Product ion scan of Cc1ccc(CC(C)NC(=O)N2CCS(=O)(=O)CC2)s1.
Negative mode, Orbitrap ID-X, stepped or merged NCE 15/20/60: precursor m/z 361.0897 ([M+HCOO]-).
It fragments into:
41.9981 11
44.9977 62
59.0246 5
63.9620 40
64.9698 5
134.0276 100
223.0908 3
315.0843 95
